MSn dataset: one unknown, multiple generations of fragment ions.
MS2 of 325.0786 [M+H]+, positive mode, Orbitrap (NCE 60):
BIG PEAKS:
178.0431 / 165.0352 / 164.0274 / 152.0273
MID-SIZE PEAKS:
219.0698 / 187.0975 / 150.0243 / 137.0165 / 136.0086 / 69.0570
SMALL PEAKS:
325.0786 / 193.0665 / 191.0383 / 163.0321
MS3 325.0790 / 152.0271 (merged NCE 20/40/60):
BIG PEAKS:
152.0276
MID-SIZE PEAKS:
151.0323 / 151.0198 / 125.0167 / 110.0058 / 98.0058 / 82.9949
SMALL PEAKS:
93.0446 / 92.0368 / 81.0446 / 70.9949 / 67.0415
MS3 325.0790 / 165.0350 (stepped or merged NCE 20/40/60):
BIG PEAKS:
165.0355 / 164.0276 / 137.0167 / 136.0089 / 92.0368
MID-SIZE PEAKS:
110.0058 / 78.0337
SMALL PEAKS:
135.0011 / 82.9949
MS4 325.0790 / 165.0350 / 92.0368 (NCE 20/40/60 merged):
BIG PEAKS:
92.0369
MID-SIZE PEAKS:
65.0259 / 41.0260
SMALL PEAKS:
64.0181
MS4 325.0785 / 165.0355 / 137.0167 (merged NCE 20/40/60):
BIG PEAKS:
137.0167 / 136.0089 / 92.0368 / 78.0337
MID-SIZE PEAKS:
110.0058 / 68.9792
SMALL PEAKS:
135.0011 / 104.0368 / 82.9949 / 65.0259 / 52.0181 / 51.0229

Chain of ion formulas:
C13H17N4O2S2+, minus C7H11NO2S gives C6H6N3S+
C13H17N4O2S2+, minus C6H10NO2S gives C7H7N3S+, minus CH2N gives C6H5N2S+
FORMULA	C13H16N4O2S2
SMILES	c1cncc2nc(N3CCN(S(=O)(=O)C4CC4)CC3)sc12
